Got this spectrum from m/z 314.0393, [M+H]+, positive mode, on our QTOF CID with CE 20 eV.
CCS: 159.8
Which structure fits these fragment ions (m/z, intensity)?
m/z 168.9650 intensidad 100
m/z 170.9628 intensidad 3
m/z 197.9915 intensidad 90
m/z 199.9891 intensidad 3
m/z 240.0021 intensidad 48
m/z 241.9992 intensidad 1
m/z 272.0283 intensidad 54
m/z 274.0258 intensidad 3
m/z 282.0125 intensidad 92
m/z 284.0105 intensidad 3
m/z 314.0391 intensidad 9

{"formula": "C13H16BrNO3", "smiles": "COC(=O)CCN(Cc1cccc(Br)c1)C(C)=O", "name": "methyl 3-{N-[(3-bromophenyl)methyl]acetamido}propanoate"}
